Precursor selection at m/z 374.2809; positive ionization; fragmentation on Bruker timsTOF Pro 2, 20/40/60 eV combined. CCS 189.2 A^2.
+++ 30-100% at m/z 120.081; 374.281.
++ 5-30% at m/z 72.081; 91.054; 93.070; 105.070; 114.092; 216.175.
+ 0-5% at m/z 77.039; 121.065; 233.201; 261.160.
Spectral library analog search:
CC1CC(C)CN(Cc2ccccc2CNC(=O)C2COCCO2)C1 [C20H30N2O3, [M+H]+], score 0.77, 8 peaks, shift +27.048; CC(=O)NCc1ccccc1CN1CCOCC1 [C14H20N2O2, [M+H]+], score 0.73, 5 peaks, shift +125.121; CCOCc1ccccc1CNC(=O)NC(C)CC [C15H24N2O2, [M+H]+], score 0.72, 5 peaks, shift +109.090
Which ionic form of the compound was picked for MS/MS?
[M+H]+
Assigned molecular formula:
C22H35N3O2
Single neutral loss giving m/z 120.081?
C14H26N2O2
Unsaturation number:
7
Which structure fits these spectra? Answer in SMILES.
CC(=O)NC(C(=O)NCc1ccccc1CN1CC(C)CC(C)C1)C(C)C
